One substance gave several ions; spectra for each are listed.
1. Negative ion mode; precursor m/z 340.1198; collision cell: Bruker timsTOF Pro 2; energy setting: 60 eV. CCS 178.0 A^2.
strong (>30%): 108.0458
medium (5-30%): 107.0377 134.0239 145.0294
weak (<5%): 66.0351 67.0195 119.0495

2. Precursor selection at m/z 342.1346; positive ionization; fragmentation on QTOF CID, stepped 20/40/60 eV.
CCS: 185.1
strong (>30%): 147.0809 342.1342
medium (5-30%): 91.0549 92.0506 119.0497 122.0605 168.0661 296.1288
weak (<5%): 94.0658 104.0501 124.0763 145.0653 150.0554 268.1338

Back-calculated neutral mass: 341.1271 from 340.1198 as [M-H]-, 341.1273 from 342.1346 as [M+H]+.
{"formula": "C19H19NO5", "fragments": "from the [M+H]+ precursor, 296.1288 C18H18NO3+; 147.0809 C10H11O+; 122.0605 C7H8NO+; 119.0497 C8H7O+; 91.0549 C7H7+", "smiles": "O=C(O)COc1cccc(NC(=O)Cc2ccc3c(c2)CCCO3)c1"}
